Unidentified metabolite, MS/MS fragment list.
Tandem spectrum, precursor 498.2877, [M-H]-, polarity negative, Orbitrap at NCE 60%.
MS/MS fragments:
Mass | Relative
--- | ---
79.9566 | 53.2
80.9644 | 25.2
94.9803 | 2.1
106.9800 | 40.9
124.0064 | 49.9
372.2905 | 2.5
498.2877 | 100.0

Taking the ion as [M-H]-, the neutral mass is 498.2877 + 1.0073 = 499.2950 Da.
Mass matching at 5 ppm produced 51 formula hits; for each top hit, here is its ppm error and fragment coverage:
C19H42FN7O5S -0.5 ppm, 100%
C24H44F3NO4S +1.3 ppm, 100%
C20H46N5O5PS -1.5 ppm, 100%
C22H41N7O4S +1.8 ppm, 100%
C26H45NO6S -3.6 ppm, 100%
Both C26H45NO6S and C22H41N7O4S annotate the same product ions, yet the formula is C26H45NO6S (-3.6 ppm, RDBE 5).
Key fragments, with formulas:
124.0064 C2H6NO3S-, loss of C24H38O3; taurine
106.9800 C2H3O3S-, loss of C24H41NO3
80.9644 HO3S-, loss of C26H43NO3
79.9566 O3S-, loss of C26H44NO3; SO3 radical anion
Matched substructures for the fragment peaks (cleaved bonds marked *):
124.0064 *NCCS(=O)(=O)O
106.9800 *CCS(=O)(=O)O
80.9644 *S(=O)(=O)O
79.9566 *S(=O)(=O)O
Which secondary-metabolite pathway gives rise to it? Terpenoids; Steroids; Cholane steroids
Biological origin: Homo sapiens
The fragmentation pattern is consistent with CC(CCC(=O)NCCS(=O)(=O)O)C1CCC2C3C(O)CC4CC(O)CCC4(C)C3CCC12C, formula C26H45NO6S.
